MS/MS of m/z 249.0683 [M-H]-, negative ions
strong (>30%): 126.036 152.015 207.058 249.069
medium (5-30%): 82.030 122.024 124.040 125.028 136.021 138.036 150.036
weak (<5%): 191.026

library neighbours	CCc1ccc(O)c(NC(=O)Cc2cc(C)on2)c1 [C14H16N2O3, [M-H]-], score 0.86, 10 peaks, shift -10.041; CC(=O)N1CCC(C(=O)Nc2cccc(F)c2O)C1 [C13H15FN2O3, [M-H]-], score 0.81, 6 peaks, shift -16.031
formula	C12H11FN2O3
fragments	207.058 C10H8FN2O2-, 152.015 C7H3FNO2-, 138.036 C7H5FNO-, 136.021 C7H3FNO-, 126.036 C6H5FNO-, 125.028 C6H4FNO-, 124.040 C6H6NO2-, 122.024 C6H4NO2-
rdbe	8
smiles	Cc1cc(CC(=O)Nc2cc(F)ccc2O)no1
instrument	Bruker timsTOF Pro 2
collision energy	20/40/60 eV combined
ccs	150.9
